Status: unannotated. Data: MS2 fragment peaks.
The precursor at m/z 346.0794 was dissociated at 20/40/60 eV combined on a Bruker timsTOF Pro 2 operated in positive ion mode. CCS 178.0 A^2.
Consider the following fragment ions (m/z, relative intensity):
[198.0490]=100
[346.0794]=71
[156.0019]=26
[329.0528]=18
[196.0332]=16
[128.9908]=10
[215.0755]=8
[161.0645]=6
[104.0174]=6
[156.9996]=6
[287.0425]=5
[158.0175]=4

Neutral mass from [M+H]+: 346.0794 - 1.0073 = 345.0721 Da.
Accurate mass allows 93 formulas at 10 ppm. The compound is C14H17ClFN3O2S (+2.1 ppm, 7 rings plus double bonds).
Fragment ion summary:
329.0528 C14H15ClFN2O2S+, loss of ammonia (H3N)
287.0425 C12H13ClFN2OS+, loss of C2H5NO
215.0755 C10H13ClFN2+, loss of C4H5NO2S
128.9908 C6H3ClF+, loss of C8H15N3O2S
104.0174 C3H6NOS+, loss of C11H12ClFN2O
Annotation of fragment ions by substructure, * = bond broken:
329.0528 *C(=O)CSCC(=O)NC1CCN(c2ccc(F)c(Cl)c2)C1
287.0425 *SCC(=O)NC1CCN(c2ccc(F)c(Cl)c2)C1
215.0755 *NC1CCN(c2ccc(F)c(Cl)c2)C1
128.9908 *c1ccc(F)c(Cl)c1
The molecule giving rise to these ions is NC(=O)CSCC(=O)NC1CCN(c2ccc(F)c(Cl)c2)C1 (C14H17ClFN3O2S).
Why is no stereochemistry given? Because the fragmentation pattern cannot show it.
